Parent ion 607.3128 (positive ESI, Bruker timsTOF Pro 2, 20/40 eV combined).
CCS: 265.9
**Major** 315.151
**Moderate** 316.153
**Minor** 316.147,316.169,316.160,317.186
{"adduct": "[2M+Na]+", "neutral_mass": "292.1609", "formula": "C16H24N2OS"}
